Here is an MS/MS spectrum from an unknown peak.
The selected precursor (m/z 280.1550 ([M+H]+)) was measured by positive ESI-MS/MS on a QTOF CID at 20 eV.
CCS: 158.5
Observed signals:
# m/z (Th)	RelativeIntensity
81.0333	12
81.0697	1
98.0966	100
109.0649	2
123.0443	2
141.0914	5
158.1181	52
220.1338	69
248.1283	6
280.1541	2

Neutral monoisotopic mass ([M+H]+): 280.1550 - 1.0073 = 279.1477 Da
At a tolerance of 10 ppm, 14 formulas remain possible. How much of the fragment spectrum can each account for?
C8H21N7O2S -0.1 ppm, 97%
C15H21NO4 +2.4 ppm, 100%
C9H22N5O3P +6.1 ppm, 99%
C8H18FN7O3 +7.9 ppm, 99%
Taking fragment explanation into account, C15H21NO4 ranks highest (+2.4 ppm; RDBE 6).
Can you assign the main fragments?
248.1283 C14H18NO3+, loss of methanol (CH4O)
220.1338 C13H18NO2+, loss of C2H4O2
158.1181 C8H16NO2+, loss of C7H6O2
141.0914 C8H13O2+, loss of C7H9NO2
98.0966 C6H12N+, loss of C9H10O4
81.0333 C5H5O+, loss of C10H17NO3
So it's c1ccoc1CCC(=O)NC1(C(=O)OC)CCCCC1, which fits C15H21NO4.
